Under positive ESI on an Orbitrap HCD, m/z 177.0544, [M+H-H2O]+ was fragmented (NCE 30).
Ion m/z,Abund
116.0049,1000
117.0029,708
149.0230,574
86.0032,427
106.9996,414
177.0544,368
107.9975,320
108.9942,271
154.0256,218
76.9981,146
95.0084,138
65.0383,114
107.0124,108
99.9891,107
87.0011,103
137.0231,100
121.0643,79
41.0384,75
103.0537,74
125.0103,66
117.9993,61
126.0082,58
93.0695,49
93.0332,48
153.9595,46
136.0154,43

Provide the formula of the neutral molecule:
C10H10O4
Determine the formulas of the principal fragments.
149.0230 C8H5O3+, 107.0124 C6H3O2+, 65.0383 C5H5+
Which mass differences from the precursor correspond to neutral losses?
C2H4 (ethylene) to 149.0230
Double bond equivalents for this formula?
6
What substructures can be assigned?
carboxylic acid; benzene ring
Structure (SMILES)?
O=C(O)c1cccc2c1OCCCO2
